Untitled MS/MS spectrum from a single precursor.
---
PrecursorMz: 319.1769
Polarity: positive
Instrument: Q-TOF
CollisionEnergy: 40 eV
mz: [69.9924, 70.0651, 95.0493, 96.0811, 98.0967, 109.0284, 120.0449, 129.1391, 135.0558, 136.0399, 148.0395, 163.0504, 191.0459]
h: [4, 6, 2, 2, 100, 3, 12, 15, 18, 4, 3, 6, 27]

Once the [M+H]+ adduct is accounted for, M = 319.1769 - 1.0073 = 318.1696 Da.
10 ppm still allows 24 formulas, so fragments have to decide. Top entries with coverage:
C9H22N10OS -0.8 ppm, 98%
C16H22N4O3 +1.4 ppm, 100%
C10H23N8O2P +4.6 ppm, 96%
Coverage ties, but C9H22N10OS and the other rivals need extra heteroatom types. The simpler C16H22N4O3 is right (+1.4 ppm; RDBE 8).
Sub-formulas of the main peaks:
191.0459 C9H7N2O3+, loss of C7H16N2
163.0504 C8H7N2O2+, loss of C8H16N2O
136.0399 C7H6NO2+, loss of C9H17N3O
135.0558 C7H7N2O+, loss of C9H16N2O2
129.1391 C7H17N2+, loss of C9H6N2O3
120.0449 C7H6NO+, loss of C9H17N3O2
98.0967 C6H12N+, loss of C10H11N3O3
70.0651 C4H8N+, loss of C12H15N3O3
Record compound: 1-methyl-3-[5-(2-methylfuran-3-yl)-1,2-oxazol-3-yl]-1-(1-methylpiperidin-4-yl)urea [C16H22N4O3] Cc1occc1-c1cc(NC(=O)N(C)C2CCN(C)CC2)no1
